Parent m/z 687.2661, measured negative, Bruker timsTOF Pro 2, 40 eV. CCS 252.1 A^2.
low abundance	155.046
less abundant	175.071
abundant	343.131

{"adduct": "[2M-H]-", "formula": "C18H20N2O5", "fragments": "343.131 C18H19N2O5-, 175.071 C6H11N2O4-", "groups": "carboxylic acid; amide; alcohol; benzene ring", "smiles": "CC(O)(CNC(=O)CNC(=O)Cc1cccc2ccccc12)C(=O)O"}
